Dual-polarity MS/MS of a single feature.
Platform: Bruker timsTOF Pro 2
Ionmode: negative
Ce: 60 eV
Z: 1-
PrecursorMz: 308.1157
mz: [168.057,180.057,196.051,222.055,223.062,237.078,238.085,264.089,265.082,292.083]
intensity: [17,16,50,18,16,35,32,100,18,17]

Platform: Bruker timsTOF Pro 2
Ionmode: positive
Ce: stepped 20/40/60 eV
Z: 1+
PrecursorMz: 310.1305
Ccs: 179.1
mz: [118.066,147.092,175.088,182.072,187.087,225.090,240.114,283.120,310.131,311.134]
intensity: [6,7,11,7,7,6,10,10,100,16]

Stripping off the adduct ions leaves 309.1230 from 308.1157 as [M-H]-, 309.1232 from 310.1305 as [M+H]+.
- Suggest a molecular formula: C16H15N5O2
- Peak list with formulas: from the [M+H]+ precursor, 283.120 C15H15N4O2+; 175.088 C10H11N2O+; 147.092 C9H11N2+; 118.066 C8H8N+
- Annotated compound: 1-methyl-6-({3-methyl-[1,2]oxazolo[5,4-d]pyrimidin-4-yl}amino)-1,2,3,4-tetrahydroquinolin-2-one
- Candidate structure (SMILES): Cc1noc2ncnc(Nc3ccc4c(c3)CCC(=O)N4C)c12
